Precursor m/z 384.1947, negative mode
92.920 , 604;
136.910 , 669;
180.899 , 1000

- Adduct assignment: [M+Cl]-
- What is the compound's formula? C20H31NO4
- Parent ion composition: C20H31ClNO4-
- RDBE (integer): 6
- Instrument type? Orbitrap ID-X
- CE: stepped or merged NCE 15/20/60
